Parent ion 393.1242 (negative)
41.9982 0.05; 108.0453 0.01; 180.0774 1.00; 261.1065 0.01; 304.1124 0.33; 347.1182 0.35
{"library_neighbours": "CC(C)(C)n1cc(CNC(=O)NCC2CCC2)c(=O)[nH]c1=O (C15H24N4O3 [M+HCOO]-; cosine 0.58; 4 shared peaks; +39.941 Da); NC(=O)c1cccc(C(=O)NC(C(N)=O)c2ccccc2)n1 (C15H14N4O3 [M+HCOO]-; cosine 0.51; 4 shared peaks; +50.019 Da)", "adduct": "[M+HCOO]-", "candidate_formulas": "C16H20N4O3S (+1.1 ppm), C14H27Cl2FO4 (-3.0 ppm), C15H25ClN2O3S (-4.1 ppm); 44 CHNOPSFCl formulas within 5 ppm", "formula": "C16H20N4O3S", "precursor_ion": "C17H21N4O5S-", "smiles": "CC(Cc1ccsc1)NC(=O)NCc1cn(C2CC2)c(=O)[nH]c1=O", "instrument": "Orbitrap ID-X", "collision_energy": "NCE 20%"}
